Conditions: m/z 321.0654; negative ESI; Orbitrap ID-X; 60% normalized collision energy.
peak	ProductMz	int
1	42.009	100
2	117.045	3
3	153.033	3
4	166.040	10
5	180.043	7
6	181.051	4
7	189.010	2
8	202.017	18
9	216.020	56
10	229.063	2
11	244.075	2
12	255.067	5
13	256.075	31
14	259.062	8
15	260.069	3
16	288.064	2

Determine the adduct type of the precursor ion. [M-H]-
Exact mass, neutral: 322.0734
Candidate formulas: C14H15FN4S2 (+1.4 ppm), C10H20F2O5S2 (+2.0 ppm), C16H11ClN6 (-2.2 ppm), C12H22Cl2F2OS (-3.0 ppm), C9H16F2O10 (+4.7 ppm); 42 CHNOPSFCl formulas within 5 ppm
Identify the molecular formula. C16H11ClN6
Precursor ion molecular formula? C16H10ClN6-
Deduced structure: Clc1ccccc1-c1[nH]ncc1-c1nnnn1-c1ccccc1
